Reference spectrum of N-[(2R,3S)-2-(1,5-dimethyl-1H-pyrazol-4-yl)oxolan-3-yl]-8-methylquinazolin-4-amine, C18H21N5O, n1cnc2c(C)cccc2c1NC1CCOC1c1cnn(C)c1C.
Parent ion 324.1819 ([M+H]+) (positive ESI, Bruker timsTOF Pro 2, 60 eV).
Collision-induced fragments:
- tall: 109.0765 [C6H9N2+] 132.0685 [C8H8N2+] 143.0609 [C9H7N2+]
- medium: 77.0383 [C6H5+] 91.0546 106.0657 [C7H8N+] 116.0496 [C8H6N+] 118.0625 119.0626 131.0605 [C8H7N2+] 145.0764 [C9H9N2+] 159.0919 160.0880 [C9H10N3+] 170.0717 [C10H8N3+] 172.0874 [C10H10N3+]
